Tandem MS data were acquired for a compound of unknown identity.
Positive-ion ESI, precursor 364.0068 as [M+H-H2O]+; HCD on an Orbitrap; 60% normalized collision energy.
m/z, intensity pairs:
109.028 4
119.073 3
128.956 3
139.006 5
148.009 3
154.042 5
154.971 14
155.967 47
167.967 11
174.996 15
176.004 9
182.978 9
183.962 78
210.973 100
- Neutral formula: C16H13Cl2N3O2S
- In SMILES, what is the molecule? O=C(NCC(O)c1cccc(Cl)c1)c1cn[nH]c1-c1ccc(Cl)s1
